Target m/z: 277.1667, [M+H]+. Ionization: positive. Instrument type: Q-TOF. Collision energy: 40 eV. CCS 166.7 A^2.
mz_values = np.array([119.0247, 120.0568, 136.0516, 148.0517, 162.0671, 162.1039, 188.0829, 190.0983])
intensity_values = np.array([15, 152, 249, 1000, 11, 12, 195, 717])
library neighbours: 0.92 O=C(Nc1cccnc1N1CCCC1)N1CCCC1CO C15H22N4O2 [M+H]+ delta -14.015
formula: C14H20N4O2
fragments: 190.0983 C10H12N3O+, 148.0517 C7H6N3O+, 136.0516 C6H6N3O+
smiles: C1CCN(c2ncccc2NC(=O)N2CC(C)(O)C2)C1
